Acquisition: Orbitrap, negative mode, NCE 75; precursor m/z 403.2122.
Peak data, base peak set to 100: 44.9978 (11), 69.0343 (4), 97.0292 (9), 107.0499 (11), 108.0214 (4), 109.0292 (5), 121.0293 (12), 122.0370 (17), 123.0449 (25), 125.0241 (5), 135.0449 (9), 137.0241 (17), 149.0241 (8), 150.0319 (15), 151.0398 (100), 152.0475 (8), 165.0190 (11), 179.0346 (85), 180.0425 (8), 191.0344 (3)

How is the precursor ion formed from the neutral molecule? [M-H]-
Elemental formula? C23H32O6
Output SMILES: CC1CCC2C(C)(C)C(O)C(O)CC2(C)C12Cc1c(O)cc(CO)c(C=O)c1O2
Which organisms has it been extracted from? Stachybotrys chartarum
